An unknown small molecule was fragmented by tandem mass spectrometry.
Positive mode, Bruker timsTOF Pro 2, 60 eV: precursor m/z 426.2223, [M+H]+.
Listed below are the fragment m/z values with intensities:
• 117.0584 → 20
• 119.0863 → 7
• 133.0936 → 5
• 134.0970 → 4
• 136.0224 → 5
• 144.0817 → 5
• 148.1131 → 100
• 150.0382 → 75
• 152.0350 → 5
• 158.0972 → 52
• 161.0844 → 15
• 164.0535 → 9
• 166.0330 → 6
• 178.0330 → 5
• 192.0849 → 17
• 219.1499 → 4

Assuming [M+H]+, subtracting the adduct gives 426.2223 - 1.0073 = 425.2150 Da for the neutral.
Mass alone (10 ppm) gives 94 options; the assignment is C24H31N3O2S, error +3.1 ppm, RDBE 11.
Annotated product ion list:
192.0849 C11H14NS+, loss of C13H18N2O2
158.0972 C11H12N+, loss of C13H20N2O2S
150.0382 C8H8NS+, loss of C16H24N2O2
148.1131 C10H14N+, loss of C14H18N2O2S
117.0584 C8H7N+, loss of C16H25N2O2S
Structure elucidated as Cc1cc(C)c(NC(=O)CN(C)CC(=O)N2CCC(C)Sc3ccccc32)c(C)c1; its formula is C24H31N3O2S.
